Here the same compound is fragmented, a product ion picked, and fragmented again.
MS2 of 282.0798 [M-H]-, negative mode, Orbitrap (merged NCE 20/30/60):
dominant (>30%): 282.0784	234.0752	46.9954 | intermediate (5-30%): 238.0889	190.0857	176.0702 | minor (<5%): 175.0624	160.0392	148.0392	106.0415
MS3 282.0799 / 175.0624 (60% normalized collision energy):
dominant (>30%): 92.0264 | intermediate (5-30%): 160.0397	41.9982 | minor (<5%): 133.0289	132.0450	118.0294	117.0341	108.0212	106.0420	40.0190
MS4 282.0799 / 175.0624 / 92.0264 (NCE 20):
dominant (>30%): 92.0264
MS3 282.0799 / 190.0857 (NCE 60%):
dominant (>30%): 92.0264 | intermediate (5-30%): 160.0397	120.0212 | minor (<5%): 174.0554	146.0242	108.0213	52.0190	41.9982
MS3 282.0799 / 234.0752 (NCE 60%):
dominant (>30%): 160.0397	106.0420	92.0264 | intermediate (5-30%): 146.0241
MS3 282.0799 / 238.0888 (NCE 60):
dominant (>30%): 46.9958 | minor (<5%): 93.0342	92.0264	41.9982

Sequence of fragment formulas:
C13H16NO4S-, minus CO2 gives C12H16NO2S-
What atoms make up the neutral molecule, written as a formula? C13H17NO4S. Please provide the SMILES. COc1ccc(C(=O)NC(CCSC)C(=O)O)cc1.
